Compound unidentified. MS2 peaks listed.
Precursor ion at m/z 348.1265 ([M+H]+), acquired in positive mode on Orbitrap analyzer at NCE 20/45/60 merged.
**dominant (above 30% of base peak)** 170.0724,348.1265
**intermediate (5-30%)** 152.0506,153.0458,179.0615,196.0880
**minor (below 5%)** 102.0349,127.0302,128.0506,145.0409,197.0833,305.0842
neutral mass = 347.1194
precursor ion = C16H16F2N5O2+
fragments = 197.0833 C8H10FN4O+; 196.0880 C9H11FN3O+; 179.0615 C9H8FN2O+; 170.0724 C7H9FN3O+; 153.0458 C7H6FN2O+; 127.0302 C5H4FN2O+
formula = C16H15F2N5O2
rdbe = 11
groups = aniline nitrogen, benzene ring, piperazine, pyrimidine, aryl fluoride
smiles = Cc1nc(N2CCN(c3nc4ccc(F)cc4o3)CC2)[nH]c(=O)c1F
